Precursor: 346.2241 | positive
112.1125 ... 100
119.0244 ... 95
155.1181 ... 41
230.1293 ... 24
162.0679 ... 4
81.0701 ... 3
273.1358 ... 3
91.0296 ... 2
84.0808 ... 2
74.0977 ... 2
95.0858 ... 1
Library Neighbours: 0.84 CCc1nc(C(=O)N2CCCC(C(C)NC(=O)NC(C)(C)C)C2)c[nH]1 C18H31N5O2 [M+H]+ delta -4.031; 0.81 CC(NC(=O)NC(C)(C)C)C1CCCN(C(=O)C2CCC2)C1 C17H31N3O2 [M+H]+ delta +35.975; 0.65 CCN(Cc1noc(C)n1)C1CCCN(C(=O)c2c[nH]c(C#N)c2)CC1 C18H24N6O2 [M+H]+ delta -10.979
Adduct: [M+H]+
Candidate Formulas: C18H27N5O2 (+1.0 ppm), C17H32ClN3O2 (-4.3 ppm), C17H31NO6 (+4.9 ppm), C15H31N5O2S (-8.8 ppm); 18 CHNOPSFCl formulas within 10 ppm
Formula: C18H27N5O2
Smiles: O=C(c1c[nH]c(C#N)c1)N1CCCC(C(C)NC(=O)NC(C)(C)C)C1
Instrument: Bruker timsTOF Pro 2
Collision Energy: 40 eV
Ccs: 190.6
